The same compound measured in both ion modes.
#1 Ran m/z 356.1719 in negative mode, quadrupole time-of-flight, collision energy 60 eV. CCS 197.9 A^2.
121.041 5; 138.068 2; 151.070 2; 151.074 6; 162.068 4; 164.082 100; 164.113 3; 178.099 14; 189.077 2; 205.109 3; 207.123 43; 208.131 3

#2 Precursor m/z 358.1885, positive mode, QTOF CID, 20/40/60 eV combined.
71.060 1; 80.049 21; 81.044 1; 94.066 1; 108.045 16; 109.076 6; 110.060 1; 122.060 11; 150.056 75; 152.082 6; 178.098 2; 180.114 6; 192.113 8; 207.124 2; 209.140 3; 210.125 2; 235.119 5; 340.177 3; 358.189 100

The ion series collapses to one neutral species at 357.1792 from 356.1719 as [M-H]-, 357.1812 from 358.1885 as [M+H]+.
{"formula": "C18H23N5O3", "fragments": "from the [M-H]- precursor, 205.109 C10H13N4O-; 178.099 C9H12N3O-; 164.082 C8H10N3O-; 162.068 C8H8N3O-; 121.041 C6H5N2O-", "smiles": "c1(O)cc(C2CCN(C(=O)c3nc(C4CC4)oc3C)C2)nc(N(C)C)n1"}
